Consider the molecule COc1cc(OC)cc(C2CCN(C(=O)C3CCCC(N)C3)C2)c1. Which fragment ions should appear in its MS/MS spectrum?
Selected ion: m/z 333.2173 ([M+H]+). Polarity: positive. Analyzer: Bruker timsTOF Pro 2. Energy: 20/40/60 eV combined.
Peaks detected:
strong (>30%): 179.1066 208.1325 333.2206
medium (5-30%): 83.0857 126.0917 151.0755 191.1091
weak (<5%): 79.0521 138.0671 316.1966 318.2045
